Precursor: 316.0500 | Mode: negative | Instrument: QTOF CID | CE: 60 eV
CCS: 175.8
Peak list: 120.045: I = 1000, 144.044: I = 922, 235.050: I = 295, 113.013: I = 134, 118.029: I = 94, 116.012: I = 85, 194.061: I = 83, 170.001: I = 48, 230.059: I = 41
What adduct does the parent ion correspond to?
[M-H]-
Give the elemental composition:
C15H12ClN3O3
What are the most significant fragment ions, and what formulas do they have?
235.050 C14H7N2O2-; 120.045 C7H6NO-; 118.029 C7H4NO-
SMILES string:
NC(=O)c1cccc(C(=O)Nc2ccc(Cl)c(C(N)=O)c2)c1
